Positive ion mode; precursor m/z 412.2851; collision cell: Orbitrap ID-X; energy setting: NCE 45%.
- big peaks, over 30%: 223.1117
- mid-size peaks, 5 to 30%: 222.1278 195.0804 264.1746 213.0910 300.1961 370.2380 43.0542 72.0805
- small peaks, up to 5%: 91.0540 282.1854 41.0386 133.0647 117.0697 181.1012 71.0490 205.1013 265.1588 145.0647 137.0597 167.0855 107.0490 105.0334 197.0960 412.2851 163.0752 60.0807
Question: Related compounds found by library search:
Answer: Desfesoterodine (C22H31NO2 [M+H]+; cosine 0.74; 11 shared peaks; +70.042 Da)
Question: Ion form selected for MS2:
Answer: [M+H]+
Question: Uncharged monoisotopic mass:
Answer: 411.2773
Question: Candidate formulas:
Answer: C21H40F3NOS (-1.1 ppm), C26H37NO3 (+1.2 ppm), C23H38FNO4 (-1.6 ppm), C24H39F2NS (+1.7 ppm), C20H38N5O2P (+3.7 ppm); 20 CHNOPSFCl formulas within 5 ppm
Question: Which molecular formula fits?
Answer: C26H37NO3
Question: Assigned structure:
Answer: CC(C)C(=O)Oc1ccc(CO)cc1C(CCN(C(C)C)C(C)C)c1ccccc1
Question: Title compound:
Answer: Fesoterodine
